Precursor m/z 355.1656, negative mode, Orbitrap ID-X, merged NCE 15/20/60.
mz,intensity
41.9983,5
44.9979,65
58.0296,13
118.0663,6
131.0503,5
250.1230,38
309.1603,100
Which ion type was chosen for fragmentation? [M+HCOO]-. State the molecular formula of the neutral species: C19H22N2O2. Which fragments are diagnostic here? 41.9983 = cyanate. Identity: 2-(acetylamino)-3-phenyl-N-(1-phenylethyl)propanamide. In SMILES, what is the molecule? CC(=O)NC(Cc1ccccc1)C(=O)NC(C)c1ccccc1.
